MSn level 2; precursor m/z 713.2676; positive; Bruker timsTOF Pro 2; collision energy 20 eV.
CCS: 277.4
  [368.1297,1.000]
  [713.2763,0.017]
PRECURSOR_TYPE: [2M+Na]+
So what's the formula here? C19H23NO3S
Q: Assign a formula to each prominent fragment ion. 368.1297 C19H23NNaO3S+
